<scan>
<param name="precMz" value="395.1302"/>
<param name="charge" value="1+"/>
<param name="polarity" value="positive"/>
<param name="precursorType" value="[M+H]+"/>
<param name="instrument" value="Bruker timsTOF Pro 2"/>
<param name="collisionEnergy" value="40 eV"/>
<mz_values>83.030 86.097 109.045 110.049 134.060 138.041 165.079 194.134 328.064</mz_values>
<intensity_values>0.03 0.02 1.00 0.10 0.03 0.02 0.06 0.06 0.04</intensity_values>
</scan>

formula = C16H19FN6O3S
fragments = 109.045 C7H6F+
diagnostic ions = 109.045 = fluorobenzyl
rdbe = 10
groups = sulfonamide; benzene ring; aryl fluoride
smiles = CC(C)CC(NS(=O)(=O)Cc1ccccc1F)c1nc(-c2nnc[nH]2)no1
name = 1-(2-fluorophenyl)-N-{3-methyl-1-[3-(4H-1,2,4-triazol-3-yl)-1,2,4-oxadiazol-5-yl]butyl}methanesulfonamide
